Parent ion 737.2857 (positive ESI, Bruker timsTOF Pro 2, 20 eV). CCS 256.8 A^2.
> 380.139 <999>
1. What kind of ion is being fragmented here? [2M+Na]+
2. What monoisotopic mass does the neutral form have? 357.1489
3. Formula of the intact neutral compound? C19H20FN3O3
